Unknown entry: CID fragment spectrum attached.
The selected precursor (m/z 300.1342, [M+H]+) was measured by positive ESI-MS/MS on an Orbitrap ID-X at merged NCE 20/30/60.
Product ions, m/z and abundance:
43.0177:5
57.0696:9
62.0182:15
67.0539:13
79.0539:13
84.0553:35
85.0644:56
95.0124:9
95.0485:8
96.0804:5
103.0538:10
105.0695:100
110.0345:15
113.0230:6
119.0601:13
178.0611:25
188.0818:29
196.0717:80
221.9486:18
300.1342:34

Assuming [M+H]+, subtracting the adduct gives 300.1342 - 1.0073 = 299.1269 Da for the neutral.
Q: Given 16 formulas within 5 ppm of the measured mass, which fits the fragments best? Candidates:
C16H17N3O3 -0.2 ppm, 93%
C9H17N9OS -2.5 ppm, 86%
C10H18N7O2P +3.2 ppm, 74%
C13H18FN3O4 -4.0 ppm, 87%
C16H17N3O3 explains the most fragment signal, so it is taken as the formula (-0.2 ppm, 10 rings plus double bonds).
Which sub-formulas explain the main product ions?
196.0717 C8H10N3O3+, loss of C8H8
188.0818 C10H10N3O+, loss of C6H8O2
178.0611 C8H8N3O2+, loss of C8H10O
110.0345 C4H4N3O+, loss of C12H14O2
105.0695 C8H9+, loss of C8H9N3O3
103.0538 C8H7+, loss of C8H11N3O3
95.0124 C5H3O2+, loss of C11H15N3O
84.0553 C3H6N3+, loss of C13H12O3
79.0539 C6H7+, loss of C10H11N3O3
Which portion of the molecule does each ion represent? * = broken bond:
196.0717 *n1ccc(NC(=O)C2(C(=O)O)CC2)n1
178.0611 *C(=O)C1(C(=O)Nc2ccn(*)n2)CC1
110.0345 *C(=O)Nc1ccn(*)n1
105.0695 *C(C)c1ccccc1
Formula C16H17N3O3 - structure CC(c1ccccc1)n1ccc(NC(=O)C2(C(=O)O)CC2)n1.
